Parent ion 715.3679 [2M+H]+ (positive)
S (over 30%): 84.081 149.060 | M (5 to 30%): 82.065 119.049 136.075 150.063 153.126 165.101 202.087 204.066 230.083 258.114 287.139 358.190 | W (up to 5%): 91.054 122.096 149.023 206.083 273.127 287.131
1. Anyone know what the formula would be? C18H23N5O3
2. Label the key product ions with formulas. 149.060 C9H9O2+, 136.075 C8H10NO+, 119.049 C8H7O+, 84.081 C5H10N+, 82.065 C5H8N+
3. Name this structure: N-[1-(1,3-dioxaindan-5-yl)ethyl]-5-methyl-1-(piperidin-4-yl)-1H-1,2,3-triazole-4-carboxamide
4. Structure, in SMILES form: Cc1c(C(=O)NC(C)c2ccc3c(c2)OCO3)nnn1C1CCNCC1
5. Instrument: Bruker timsTOF Pro 2
6. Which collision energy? 60 eV
7. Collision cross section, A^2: 273.2
